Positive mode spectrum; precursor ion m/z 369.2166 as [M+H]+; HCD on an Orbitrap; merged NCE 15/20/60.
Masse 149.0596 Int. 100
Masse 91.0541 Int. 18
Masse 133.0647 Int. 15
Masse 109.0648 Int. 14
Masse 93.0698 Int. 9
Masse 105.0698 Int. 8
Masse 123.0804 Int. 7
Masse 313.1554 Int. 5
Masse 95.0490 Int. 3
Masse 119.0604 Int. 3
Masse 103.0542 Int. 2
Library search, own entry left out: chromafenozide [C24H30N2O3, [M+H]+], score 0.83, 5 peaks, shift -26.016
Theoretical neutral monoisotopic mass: 368.2100
Formula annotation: C22H28N2O3
Assign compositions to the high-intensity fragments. 149.0596 C9H9O2+, 133.0647 C9H9O+, 91.0541 C7H7+
Chemical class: Benzoic acids and derivatives
Identify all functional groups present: amide, methoxy, benzene ring
Substance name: Methoxyfenozide
Structure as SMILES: c1c(C)cc(C)cc1C(=O)N(NC(=O)c1cccc(OC)c1C)C(C)(C)C
